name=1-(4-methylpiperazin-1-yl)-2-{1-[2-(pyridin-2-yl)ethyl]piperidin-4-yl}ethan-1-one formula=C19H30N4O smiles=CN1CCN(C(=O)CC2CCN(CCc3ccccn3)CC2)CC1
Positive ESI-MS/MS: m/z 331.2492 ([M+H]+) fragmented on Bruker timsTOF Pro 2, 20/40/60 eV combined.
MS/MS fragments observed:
331.2500:92[C19H31N4O+] 238.1921:100[C13H24N3O+] 195.1502:19[C11H19N2O+] 140.1077:53[C8H14NO+] 127.0873:12[C6H11N2O+] 96.0814:31[C6H10N+]
